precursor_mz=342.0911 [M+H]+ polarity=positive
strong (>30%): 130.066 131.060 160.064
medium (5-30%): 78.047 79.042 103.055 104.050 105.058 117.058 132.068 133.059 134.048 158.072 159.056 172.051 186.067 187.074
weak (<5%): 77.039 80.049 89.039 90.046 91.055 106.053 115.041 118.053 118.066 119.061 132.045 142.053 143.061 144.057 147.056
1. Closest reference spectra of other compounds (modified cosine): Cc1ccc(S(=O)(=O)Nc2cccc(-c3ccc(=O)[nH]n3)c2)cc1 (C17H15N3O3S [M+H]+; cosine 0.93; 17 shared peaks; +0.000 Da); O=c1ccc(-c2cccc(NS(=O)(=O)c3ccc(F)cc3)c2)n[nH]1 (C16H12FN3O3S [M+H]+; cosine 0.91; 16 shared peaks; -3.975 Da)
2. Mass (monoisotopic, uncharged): 341.0834
3. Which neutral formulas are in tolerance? C17H15N3O3S (+1.2 ppm), C8H15F4N3O7 (-2.3 ppm), C14H19ClF3NOS (+3.0 ppm); 83 CHNOPSFCl formulas within 10 ppm
4. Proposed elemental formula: C17H15N3O3S
5. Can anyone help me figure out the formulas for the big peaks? 186.067 C10H8N3O+; 158.072 C9H8N3+; 143.061 C9H7N2+; 90.046 C7H6+; 78.047 C6H6+; 77.039 C6H5+
6. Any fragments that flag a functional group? 77.039 = phenyl
7. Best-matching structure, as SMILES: Cc1cccc(S(=O)(=O)Nc2cccc(-c3ccc(=O)[nH]n3)c2)c1
8. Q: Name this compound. 3-methyl-N-[3-(6-oxo-1,6-dihydropyridazin-3-yl)phenyl]benzene-1-sulfonamide
9. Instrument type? Bruker timsTOF Pro 2
10. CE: 60 eV
11. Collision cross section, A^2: 183.8
